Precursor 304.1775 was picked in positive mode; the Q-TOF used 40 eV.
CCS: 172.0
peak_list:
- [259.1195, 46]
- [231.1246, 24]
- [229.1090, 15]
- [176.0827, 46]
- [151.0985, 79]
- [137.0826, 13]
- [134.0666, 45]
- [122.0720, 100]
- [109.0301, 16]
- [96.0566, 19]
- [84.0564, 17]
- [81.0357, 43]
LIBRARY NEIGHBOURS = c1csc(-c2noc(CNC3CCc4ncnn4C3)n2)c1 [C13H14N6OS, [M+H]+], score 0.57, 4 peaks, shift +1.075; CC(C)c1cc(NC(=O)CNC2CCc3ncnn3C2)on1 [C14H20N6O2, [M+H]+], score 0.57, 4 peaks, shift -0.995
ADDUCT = [M+H]+
NEUTRAL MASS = 303.1695
FORMULA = C15H21N5O2
NEUTRAL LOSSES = C2H7N (dimethylamine or ethylamine) to 259.1195
SMILES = Cc1nnc2n1CC(CN(C)C)N(C(=O)Cc1ccoc1)C2
